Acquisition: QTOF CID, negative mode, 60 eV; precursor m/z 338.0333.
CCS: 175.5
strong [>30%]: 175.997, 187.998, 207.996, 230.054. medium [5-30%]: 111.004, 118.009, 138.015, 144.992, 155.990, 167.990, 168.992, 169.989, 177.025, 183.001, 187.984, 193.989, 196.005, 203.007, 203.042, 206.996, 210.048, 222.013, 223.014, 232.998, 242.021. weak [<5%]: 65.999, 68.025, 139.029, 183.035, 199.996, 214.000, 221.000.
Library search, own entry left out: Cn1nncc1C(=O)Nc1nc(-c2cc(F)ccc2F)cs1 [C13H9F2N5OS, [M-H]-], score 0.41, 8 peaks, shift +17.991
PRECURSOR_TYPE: [M-H]-
Determine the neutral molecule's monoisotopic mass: 339.0402
Neutral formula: C13H8F3N5OS
Putative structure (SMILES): Cc1sc(NC(=O)c2c[nH]nn2)nc1-c1c(F)cc(F)cc1F
